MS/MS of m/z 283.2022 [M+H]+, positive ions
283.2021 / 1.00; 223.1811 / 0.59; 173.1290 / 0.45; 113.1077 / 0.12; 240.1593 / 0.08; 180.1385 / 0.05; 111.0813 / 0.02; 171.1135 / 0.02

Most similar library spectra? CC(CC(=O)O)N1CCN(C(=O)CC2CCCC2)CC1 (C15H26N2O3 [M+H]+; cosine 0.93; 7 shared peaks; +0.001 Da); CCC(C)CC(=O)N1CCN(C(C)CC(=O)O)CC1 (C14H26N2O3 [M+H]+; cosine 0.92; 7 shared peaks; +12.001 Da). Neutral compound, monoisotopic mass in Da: 282.1943. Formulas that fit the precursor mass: C8H26N8OS (-0.4 ppm), C15H26N2O3 (+2.1 ppm), C13H28F2N2S (+2.8 ppm), C10H27ClN6O (+5.1 ppm); 10 CHNOPSFCl formulas within 10 ppm. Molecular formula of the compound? C15H26N2O3. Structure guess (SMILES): CC(CC(=O)O)N1CCN(C(=O)CCC2CCC2)CC1. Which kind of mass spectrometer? Bruker timsTOF Pro 2. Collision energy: 20 eV. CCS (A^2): 175.2.
